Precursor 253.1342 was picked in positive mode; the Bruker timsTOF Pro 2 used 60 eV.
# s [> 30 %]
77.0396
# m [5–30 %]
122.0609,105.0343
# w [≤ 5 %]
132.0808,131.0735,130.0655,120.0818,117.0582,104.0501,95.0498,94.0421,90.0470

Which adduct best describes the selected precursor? [M+H]+. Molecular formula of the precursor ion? C16H17N2O+. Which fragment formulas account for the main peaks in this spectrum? 122.0609 C7H8NO+; 117.0582 C8H7N+; 105.0343 C7H5O+; 104.0501 C7H6N+; 77.0396 C6H5+. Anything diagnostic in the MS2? 105.0343 = benzoyl, 77.0396 = phenyl. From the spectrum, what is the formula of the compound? C16H16N2O. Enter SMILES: O=C(Nc1ccc2c(c1)NCCC2)c1ccccc1.
